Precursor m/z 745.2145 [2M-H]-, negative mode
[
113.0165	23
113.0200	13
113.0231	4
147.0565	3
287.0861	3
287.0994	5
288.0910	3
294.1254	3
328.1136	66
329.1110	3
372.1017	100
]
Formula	C18H19N3O4S
Precursor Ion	C36H37N6O8S2-
Groups	carboxylic acid, amide, lactam, benzene ring, thiazole
Smiles	CC(c1ccccc1)N1CC(C(=O)NCc2nc(C(=O)O)cs2)CC1=O
Instrument	Bruker timsTOF Pro 2
Collision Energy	stepped 20/40/60 eV
Ccs	255.9
